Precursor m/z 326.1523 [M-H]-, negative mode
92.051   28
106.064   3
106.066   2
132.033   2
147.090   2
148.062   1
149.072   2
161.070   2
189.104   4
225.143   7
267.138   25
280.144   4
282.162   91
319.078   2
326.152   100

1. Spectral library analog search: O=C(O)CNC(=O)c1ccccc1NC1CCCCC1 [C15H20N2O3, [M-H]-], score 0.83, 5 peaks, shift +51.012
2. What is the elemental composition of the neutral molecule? C18H21N3O3
3. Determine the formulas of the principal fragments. 282.162 C17H20N3O-; 280.144 C17H18N3O-; 225.143 C15H17N2-; 189.104 C11H13N2O-; 92.051 C6H6N-
4. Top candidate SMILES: Cc1ncc(C(=O)O)cc1C(=O)N(C)Cc1ccccc1N(C)C
5. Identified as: 5-({[2-(dimethylamino)phenyl]methyl}(methyl)carbamoyl)-6-methylpyridine-3-carboxylic acid
6. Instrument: Bruker timsTOF Pro 2
7. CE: 20 eV
8. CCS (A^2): 180.7
